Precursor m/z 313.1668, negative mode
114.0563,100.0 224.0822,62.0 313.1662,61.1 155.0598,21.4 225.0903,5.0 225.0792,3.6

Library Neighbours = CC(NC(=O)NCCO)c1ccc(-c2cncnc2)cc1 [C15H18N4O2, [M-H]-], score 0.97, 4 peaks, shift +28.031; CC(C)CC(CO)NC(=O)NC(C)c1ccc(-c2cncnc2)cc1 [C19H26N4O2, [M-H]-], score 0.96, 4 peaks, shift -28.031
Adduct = [M-H]-
Formula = C17H22N4O2
Rdbe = 9
Smiles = C(=O)(NCC(C)(C)O)NC(C)c1ccc(-c2cncnc2)cc1
Instrument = Bruker timsTOF Pro 2
Collision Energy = 20 eV
Ccs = 183.7
